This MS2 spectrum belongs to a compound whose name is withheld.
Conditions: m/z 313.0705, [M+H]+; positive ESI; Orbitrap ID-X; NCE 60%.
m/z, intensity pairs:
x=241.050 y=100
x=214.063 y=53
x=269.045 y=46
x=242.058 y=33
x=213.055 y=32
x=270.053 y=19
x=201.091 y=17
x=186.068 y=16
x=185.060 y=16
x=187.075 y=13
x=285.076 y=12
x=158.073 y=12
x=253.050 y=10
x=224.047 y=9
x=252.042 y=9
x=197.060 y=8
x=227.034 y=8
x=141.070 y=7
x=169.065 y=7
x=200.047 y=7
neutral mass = 312.0634
formula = C17H12O6
class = Furanocoumarins
name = AFLATOXIN B1
smiles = COc1cc2c(c3oc(=O)c4c(c13)CCC4=O)C1C=COC1O2
reported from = Homo sapiens
